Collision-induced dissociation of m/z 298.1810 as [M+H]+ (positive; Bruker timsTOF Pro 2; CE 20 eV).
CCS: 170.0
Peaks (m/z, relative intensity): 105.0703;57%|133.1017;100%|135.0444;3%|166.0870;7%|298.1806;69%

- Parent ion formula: C19H24NO2+
- Deduce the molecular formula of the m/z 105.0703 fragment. C8H9+
- Seeing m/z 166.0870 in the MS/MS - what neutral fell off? C10H12
- State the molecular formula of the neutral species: C19H23NO2
- Structural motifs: carboxylic acid; tertiary amine; benzene ring
- SMILES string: Cc1ccc(CC(C)N(C)Cc2ccc(C(=O)O)cc2)cc1
